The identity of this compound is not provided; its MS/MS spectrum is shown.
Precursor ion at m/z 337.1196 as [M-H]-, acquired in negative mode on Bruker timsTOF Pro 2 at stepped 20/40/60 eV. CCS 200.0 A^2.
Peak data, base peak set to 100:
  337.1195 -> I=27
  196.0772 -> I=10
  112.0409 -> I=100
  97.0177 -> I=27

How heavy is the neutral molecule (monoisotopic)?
338.1267
Proposed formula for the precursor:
C19H17N2O4-
Top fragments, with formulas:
196.0772 C13H10NO-, 112.0409 C5H6NO2-, 97.0177 C4H3NO2-
Interpret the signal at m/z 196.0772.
C13H10NO-
Precursor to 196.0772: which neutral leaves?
C6H7NO3
What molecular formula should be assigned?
C19H18N2O4
Note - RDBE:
12
What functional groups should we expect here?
amide; phenol; methoxy; benzene ring
What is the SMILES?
Oc1ccc(-c2ccc(CNC(=O)c3cc(COC)on3)cc2)cc1
Which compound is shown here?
N-({4'-hydroxy-[1,1'-biphenyl]-4-yl}methyl)-5-(methoxymethyl)-1,2-oxazole-3-carboxamide
